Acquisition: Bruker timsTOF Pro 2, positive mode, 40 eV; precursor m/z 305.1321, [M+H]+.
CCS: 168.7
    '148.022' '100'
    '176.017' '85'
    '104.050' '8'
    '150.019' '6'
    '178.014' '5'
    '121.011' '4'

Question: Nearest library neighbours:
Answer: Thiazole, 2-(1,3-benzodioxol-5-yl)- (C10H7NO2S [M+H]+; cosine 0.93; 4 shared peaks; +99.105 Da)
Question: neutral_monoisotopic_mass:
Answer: 304.1245
Question: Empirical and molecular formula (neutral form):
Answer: C16H20N2O2S
Question: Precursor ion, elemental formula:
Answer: C16H21N2O2S+
Question: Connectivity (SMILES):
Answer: C1CN(C(=O)c2nsc3ccc(C)cc23)CC1COCC
